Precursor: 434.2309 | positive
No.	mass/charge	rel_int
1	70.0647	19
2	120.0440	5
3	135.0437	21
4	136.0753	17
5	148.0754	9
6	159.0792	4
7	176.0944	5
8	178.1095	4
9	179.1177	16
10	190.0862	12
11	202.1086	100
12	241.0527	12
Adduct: [M+H]+
Formula: C23H27N7O2
Precursor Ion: C23H28N7O2+
Smiles: Cc1cc(C)n(-c2cc(N3CC(C(=O)N4CCN(c5ccc(O)cc5)CC4)C3)ncn2)n1
Instrument: Orbitrap ID-X
Collision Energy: 60% (normalized)
